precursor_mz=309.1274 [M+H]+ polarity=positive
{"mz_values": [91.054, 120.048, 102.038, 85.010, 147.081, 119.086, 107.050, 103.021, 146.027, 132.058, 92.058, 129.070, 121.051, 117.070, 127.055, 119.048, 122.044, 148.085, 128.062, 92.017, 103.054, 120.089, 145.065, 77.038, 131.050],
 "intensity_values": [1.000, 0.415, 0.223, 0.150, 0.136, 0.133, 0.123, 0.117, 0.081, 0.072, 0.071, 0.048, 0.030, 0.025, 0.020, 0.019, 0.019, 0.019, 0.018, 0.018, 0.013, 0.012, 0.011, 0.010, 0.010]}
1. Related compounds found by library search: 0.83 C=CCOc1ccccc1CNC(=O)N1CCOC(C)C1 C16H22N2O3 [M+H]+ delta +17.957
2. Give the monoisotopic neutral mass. 308.1195
3. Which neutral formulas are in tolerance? C15H20N2O3S (+2.1 ppm), C12H18F6O2 (-3.2 ppm), C18H16F4 (+4.3 ppm), C16H13FN6 (+5.0 ppm), C15H17FN2O4 (+9.4 ppm); 41 CHNOPSFCl formulas within 10 ppm
4. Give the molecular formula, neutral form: C15H20N2O3S
5. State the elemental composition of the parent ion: C15H21N2O3S+
6. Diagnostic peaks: 91.054 = benzyl/tropylium
7. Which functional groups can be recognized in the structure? urea, benzene ring
8. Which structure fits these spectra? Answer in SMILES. C=CCOc1ccccc1CNC(=O)NC1CCS(=O)C1
9. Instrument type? Bruker timsTOF Pro 2
10. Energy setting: 40 eV
11. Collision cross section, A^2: 169.0
